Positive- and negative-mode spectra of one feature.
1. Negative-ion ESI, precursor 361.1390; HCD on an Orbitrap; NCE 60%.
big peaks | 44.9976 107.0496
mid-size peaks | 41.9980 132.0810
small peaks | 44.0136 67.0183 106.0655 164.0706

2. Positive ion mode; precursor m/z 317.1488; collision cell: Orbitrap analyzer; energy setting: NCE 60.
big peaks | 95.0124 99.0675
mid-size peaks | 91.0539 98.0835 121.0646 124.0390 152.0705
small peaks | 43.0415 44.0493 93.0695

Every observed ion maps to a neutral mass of 316.1408 from 361.1390 as [M+HCOO]-; 316.1415 from 317.1488 as [M+H]+.
Formula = C17H20N2O4
Fragments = from the [M+H]+ precursor, 152.0705 C8H10NO2+; 124.0390 C6H6NO2+; 121.0646 C8H9O+; 99.0675 C5H9NO+; 95.0124 C5H3O2+
Smiles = Cc1ccccc1OCC(=O)NCCCNC(=O)c1ccco1
Name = N-(3-{[2-(2-methylphenoxy)acetyl]amino}propyl)-2-furamide
